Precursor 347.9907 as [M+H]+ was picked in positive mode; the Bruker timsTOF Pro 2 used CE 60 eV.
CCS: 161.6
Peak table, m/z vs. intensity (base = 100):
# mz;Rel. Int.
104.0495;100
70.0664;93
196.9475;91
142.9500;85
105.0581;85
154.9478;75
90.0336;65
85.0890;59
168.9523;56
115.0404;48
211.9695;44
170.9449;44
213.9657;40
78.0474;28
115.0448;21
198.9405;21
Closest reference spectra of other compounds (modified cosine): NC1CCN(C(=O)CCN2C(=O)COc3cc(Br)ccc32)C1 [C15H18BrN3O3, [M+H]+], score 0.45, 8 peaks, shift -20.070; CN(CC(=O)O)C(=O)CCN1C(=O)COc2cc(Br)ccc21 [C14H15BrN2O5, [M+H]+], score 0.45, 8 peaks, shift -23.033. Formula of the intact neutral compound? C12H14BrNO4S. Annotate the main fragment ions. 198.9405 C7H4BrO2+, 170.9449 C6H4BrO+, 154.9478 C6H4Br+, 85.0890 C5H11N+, 78.0474 C6H6+, 70.0664 C4H8N+. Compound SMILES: C=C(C)CN(C)S(=O)(=O)c1cc(Br)ccc1C(=O)O. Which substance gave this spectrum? 4-bromo-2-[methyl(2-methylprop-2-en-1-yl)sulfamoyl]benzoic acid.
